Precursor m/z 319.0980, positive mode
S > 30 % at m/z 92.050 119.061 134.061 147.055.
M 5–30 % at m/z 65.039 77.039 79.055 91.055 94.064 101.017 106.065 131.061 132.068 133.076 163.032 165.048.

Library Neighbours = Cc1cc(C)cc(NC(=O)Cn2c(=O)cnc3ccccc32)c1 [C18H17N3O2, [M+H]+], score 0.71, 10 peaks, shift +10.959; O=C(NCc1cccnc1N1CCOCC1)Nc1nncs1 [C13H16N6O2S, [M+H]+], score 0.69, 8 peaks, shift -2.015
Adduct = [M+H]+
Candidate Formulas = C7H20Cl2N8S (-0.5 ppm), C13H14N6O2S (+2.6 ppm), C10H20F2N2O3S2 (+7.5 ppm); 74 CHNOPSFCl formulas within 10 ppm
Formula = C13H14N6O2S
Fragments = 91.055 C7H7+, 79.055 C6H7+, 77.039 C6H5+
Diagnostic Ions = 77.039 = phenyl
Smiles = COc1ccc(C)cc1-n1nnnc1SCc1nnc(C)o1
Name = 1-(2-methoxy-5-methylphenyl)-5-{[(5-methyl-1,3,4-oxadiazol-2-yl)methyl]sulfanyl}-1H-1,2,3,4-tetrazole
Instrument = Bruker timsTOF Pro 2
Collision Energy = 60 eV
Ccs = 171.4
